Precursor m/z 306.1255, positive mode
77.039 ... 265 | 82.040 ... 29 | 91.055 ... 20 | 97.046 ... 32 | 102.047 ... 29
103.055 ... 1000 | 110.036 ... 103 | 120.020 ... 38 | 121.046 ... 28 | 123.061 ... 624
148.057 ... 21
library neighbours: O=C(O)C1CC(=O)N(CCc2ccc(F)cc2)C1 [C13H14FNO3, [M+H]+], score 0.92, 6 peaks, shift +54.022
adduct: [M+H]+
neutral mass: 305.1176
formula: C15H16FN3O3
fragments: 123.061 C8H8F+; 97.046 C6H6F+; 77.039 C6H5+
smiles: CCOC(=O)c1cc(NC(=O)C(C)c2cccc(F)c2)[nH]n1
instrument: Bruker timsTOF Pro 2
collision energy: 60 eV
ccs: 174.8
